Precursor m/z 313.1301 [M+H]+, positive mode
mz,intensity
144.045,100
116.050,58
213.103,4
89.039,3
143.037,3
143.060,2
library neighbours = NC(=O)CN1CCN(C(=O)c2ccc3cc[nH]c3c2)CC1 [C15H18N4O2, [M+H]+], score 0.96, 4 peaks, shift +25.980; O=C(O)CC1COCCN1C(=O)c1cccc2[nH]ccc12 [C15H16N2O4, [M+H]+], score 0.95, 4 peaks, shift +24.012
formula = C16H16N4O3
smiles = O=C(NC1COCC1Oc1cn[nH]c1)c1cccc2cc[nH]c12
instrument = Bruker timsTOF Pro 2
collision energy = 40 eV
ccs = 168.9
